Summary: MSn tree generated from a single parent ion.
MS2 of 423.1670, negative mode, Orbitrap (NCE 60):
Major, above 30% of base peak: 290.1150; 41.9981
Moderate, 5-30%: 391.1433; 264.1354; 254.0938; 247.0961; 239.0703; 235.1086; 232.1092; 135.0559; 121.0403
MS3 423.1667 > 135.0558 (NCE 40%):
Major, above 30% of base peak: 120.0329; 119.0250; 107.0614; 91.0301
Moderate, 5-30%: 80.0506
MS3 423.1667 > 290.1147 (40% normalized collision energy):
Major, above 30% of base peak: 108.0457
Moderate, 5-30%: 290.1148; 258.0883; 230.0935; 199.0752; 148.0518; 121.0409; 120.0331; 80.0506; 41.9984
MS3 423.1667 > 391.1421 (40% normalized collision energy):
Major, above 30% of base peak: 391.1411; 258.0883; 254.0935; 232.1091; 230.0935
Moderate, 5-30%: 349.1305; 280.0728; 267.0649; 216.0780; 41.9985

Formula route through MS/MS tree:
C22H23N4O5- -(CH4O)-> C21H19N4O4-
1. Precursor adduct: [M-H]-
2. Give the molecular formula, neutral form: C22H24N4O5
3. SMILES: COC(=O)C1CCN(C(=O)c2cn(C)c3c(=O)n(Cc4ccccc4)c(=O)[nH]c23)CC1
